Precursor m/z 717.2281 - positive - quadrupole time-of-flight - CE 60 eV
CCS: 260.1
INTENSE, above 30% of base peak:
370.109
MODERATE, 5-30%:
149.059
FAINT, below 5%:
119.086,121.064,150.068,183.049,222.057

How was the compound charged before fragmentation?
[2M+Na]+
Give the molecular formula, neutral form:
C18H21NO4S
Compound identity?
2-{2-[(2,4,6-trimethylbenzenesulfonamido)methyl]phenyl}acetic acid
Structure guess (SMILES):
Cc1cc(C)c(S(=O)(=O)NCc2ccccc2CC(=O)O)c(C)c1
